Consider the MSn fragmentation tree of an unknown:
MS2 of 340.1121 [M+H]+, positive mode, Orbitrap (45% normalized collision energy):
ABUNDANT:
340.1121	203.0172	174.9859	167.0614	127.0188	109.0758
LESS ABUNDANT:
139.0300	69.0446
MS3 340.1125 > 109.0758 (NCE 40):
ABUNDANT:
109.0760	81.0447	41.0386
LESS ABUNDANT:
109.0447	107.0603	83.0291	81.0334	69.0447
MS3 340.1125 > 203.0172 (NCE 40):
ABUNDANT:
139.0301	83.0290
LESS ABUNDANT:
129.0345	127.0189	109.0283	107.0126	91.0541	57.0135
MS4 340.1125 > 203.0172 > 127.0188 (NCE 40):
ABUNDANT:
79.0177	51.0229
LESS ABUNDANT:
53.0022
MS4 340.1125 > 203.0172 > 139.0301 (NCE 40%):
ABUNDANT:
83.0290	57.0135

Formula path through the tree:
C15H19FN3O3S+ -(C9H10FNO3S)-> C6H9N2+
C15H19FN3O3S+ -(C7H11N3)-> C8H8FO3S+
Formula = C15H18FN3O3S
Smiles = CCOc1ccc(S(=O)(=O)N2CC(Cn3ccnc3)C2)cc1F
